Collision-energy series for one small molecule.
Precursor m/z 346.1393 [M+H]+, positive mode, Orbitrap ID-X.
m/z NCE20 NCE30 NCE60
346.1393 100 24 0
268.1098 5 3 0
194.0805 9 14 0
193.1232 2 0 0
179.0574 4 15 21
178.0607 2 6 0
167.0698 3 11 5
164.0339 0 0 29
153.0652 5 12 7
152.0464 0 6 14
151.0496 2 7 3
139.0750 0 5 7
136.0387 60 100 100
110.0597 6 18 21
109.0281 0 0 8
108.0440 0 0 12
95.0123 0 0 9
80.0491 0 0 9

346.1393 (C17H20N3O5+) dominates at low energy and 136.0387 (C7H6NO2+) at high energy.
What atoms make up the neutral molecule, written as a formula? C17H19N3O5. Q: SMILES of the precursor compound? COc1cc(OC)c(OC)cc1C=NNC(=O)c1ccc(=O)n(C)c1.
